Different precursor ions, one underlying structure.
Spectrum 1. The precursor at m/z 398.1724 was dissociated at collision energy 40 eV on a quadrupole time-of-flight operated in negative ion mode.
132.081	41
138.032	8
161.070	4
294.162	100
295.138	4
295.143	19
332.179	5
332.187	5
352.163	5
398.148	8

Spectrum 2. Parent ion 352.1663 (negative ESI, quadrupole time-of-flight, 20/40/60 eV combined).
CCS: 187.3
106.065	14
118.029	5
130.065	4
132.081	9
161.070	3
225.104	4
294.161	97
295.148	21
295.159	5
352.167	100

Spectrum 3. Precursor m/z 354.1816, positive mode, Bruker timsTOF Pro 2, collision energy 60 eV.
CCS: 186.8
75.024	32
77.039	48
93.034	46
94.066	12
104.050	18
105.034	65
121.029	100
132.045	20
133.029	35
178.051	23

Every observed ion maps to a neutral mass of 353.1742 from 398.1724 as [M+HCOO]-; 353.1736 from 352.1663 as [M-H]-; 353.1743 from 354.1816 as [M+H]+.
Formula: C20H23N3O3
Fragments: from the [M-H]- precursor, 295.148 C18H19N2O2-, 294.161 C18H20N3O-, 132.081 C9H10N-, 118.029 C7H4NO-, 106.065 C7H8N-
Smiles: Cc1cccc(N2CCN(C(=O)c3cccc(OCC(N)=O)c3)CC2)c1
